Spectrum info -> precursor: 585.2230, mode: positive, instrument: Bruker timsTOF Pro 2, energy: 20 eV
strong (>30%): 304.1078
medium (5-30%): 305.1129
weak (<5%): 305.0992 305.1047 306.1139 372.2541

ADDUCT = [2M+Na]+
FORMULA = C13H16FN3O3
